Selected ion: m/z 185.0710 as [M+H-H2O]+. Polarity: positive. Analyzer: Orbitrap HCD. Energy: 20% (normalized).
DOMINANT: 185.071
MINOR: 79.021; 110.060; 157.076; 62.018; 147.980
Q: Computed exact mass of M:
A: 202.0742
Q: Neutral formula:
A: C11H10N2O2
Q: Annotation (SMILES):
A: O=C(O)c1cccn1Cc1ccccn1
